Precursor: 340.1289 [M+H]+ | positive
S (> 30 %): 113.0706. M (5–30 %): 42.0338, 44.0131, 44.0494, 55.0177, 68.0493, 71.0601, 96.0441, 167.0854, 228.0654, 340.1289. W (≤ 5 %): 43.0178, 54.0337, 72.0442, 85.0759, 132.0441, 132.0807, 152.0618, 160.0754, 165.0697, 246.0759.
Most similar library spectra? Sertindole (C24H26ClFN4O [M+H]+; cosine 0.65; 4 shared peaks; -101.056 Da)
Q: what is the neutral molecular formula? C18H17N3O4
Major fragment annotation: 113.0706 C5H9N2O+, 96.0441 C5H6NO+, 71.0601 C3H7N2+, 68.0493 C4H6N+, 44.0131 CH2NO+
Candidate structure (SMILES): Cc1noc(NC(=O)c2c(O)c3cccc4c3n(c2=O)CCC4)c1C
MS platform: Orbitrap ID-X, MSn scans merged into one pseudo-MS2
Energy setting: NCE 20/30/40/60 merged
